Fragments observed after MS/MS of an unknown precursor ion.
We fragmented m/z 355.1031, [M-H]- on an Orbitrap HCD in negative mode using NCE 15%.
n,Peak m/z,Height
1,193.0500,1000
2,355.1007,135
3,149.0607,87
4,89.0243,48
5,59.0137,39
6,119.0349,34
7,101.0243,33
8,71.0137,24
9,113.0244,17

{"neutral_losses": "C6H10O5 (an anhydrohexose) to 193.0500", "diagnostic_ions": "59.0137 = acetate or sugar cross-ring ion", "formula": "C16H20O9", "rdbe": "7", "smiles": "c1(C=CC(=O)O)ccc(OC)cc1OC1OC(CO)C(O)C(O)C1O"}
